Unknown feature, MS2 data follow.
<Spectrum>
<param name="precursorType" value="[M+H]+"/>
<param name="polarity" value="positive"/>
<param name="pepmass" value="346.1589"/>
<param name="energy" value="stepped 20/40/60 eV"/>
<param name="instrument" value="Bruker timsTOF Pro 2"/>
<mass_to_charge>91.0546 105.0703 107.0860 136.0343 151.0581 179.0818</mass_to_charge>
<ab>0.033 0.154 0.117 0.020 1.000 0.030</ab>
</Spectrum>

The [M+H]+ assignment implies a neutral mass of 346.1589 - 1.0073 = 345.1516 Da.
Formula: C18H23N3O2S, +1.5 ppm, RDBE 9 (one of 58 candidates at 10 ppm).
Proposed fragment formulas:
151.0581 C9H11S+, loss of C9H13N3O2
107.0860 C8H11+, loss of C10H13N3O2S
105.0703 C8H9+, loss of C10H15N3O2S
91.0546 C7H7+, loss of C11H17N3O2S; benzyl/tropylium
Putative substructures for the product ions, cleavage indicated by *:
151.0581 *Cc1ccc(C)cc1SC
107.0860 *Cc1ccc(C)cc1*
105.0703 *Cc1ccc(C)cc1*
91.0546 *c1ccc(C)cc1*
These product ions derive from CSc1cc(C)ccc1CNC(=O)c1c(C)nc(C(C)C)[nH]c1=O, molecular formula C18H23N3O2S.
